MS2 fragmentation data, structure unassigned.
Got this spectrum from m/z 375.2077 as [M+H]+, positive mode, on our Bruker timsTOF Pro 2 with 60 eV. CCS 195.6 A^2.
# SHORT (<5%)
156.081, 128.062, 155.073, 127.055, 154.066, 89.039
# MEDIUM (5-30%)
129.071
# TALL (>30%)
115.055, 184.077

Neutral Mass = 374.1994
Precursor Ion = C24H27N2O2+
Fragments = 184.077 C12H10NO+, 156.081 C11H10N+, 129.071 C10H9+, 128.062 C10H8+, 115.055 C9H7+
Formula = C24H26N2O2
Rdbe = 13
Groups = amide; benzene ring
Smiles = c1(C(=O)NCC2(c3ccccc3)CCOCC2)ccc(-c2ccccc2)n1C
